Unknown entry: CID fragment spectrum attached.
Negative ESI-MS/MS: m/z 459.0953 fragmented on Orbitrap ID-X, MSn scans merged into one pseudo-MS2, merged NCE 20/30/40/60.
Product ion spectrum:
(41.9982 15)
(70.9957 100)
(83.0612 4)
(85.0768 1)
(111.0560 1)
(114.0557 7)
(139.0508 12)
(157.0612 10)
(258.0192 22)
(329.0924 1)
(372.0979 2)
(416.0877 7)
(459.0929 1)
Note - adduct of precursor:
[M-H]-
Which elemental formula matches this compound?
C18H19F3N4O5S
What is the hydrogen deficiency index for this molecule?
10
Structural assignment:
Cc1nc(-c2ccc(OC(F)(F)F)cc2)sc1C(=O)NC(CCCNC(N)=O)C(=O)O
